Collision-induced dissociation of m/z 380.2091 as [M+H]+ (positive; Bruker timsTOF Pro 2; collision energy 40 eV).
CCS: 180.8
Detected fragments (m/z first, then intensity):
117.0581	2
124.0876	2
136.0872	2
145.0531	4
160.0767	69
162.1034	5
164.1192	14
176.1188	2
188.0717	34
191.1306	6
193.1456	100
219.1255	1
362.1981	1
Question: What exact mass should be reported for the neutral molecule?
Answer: 379.2008
Question: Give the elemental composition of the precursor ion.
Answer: C21H26N5O2+
Question: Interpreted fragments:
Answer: 193.1456 C10H17N4+, 191.1306 C10H15N4+, 188.0717 C11H10NO2+, 164.1192 C9H14N3+, 160.0767 C10H10NO+
Question: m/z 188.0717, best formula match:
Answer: C11H10NO2+
Question: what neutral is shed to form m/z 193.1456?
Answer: C11H9NO2
Question: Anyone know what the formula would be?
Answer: C21H25N5O2
Question: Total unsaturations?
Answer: 12
Question: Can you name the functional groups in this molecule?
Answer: amide; methoxy; benzene ring; indole; piperidine
Question: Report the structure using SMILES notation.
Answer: COc1ccc2[nH]cc(CC(=O)N3CCCC(c4n[nH]c(C5CC5)n4)C3)c2c1
